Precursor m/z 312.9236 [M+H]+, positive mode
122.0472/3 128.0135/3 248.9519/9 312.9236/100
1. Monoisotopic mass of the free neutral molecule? 311.9163
2. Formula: C7H6ClIN2O2
3. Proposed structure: COC(=O)c1cc(N)nc(Cl)c1I
4. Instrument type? Orbitrap ID-X
5. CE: NCE 20%
